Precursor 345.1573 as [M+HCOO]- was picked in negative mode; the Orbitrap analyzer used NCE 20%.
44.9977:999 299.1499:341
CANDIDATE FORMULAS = C11H23F3N4S (-1.5 ppm), C16H20N4O2 (+1.6 ppm), C13H21FN4O3 (-2.2 ppm); 13 CHNOPSFCl formulas within 5 ppm
FORMULA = C16H20N4O2
PRECURSOR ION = C17H21N4O4-
NEUTRAL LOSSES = CH2O2 (formic acid from the adduct) to 299.1499
SMILES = O=C(NC1CCOCC1)N1CC(n2cnc3ccccc32)C1
